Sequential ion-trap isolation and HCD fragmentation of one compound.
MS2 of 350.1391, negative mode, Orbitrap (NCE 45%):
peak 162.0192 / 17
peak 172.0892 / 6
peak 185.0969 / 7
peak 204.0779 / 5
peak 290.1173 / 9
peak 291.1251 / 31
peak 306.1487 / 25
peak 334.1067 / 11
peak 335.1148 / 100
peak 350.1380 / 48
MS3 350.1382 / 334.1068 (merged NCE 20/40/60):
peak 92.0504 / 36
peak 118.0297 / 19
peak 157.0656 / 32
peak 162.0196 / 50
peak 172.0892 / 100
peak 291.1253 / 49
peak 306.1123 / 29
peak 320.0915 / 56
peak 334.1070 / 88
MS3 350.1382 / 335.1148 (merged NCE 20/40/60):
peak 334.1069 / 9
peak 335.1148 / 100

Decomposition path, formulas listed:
C21H20NO4-, minus CH4 gives C20H16NO4-
C21H20NO4-, minus CH3 gives C20H17NO4-
Question: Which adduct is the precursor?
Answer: [M-H]-
Question: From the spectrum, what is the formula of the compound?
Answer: C21H21NO4
Question: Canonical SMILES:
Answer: CC1(C)C(=O)C(C)(C)c2cc(C(=O)Nc3ccc(C(=O)O)cc3)ccc21
